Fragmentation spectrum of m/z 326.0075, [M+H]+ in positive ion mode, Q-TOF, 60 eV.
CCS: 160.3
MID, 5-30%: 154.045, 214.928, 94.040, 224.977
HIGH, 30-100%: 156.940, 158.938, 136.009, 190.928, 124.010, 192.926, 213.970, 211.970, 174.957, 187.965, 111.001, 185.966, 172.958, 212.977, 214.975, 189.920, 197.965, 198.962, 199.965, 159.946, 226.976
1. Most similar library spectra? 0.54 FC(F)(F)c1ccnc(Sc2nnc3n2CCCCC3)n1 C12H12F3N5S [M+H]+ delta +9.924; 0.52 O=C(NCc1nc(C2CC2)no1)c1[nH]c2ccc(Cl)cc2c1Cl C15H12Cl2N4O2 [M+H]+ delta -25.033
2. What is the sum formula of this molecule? C11H12BrN5S
3. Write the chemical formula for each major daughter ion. 190.928 C4H4BrN2S+, 189.920 C4H3BrN2S+, 156.940 C4H2BrN2+, 154.045 C6H8N3S+, 136.009 C6H4N2S+, 124.010 C5H4N2S+, 111.001 C4H3N2S+, 94.040 C4H4N3+
4. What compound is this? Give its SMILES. Brc1cnc(Sc2nnc3n2CCCCC3)nc1
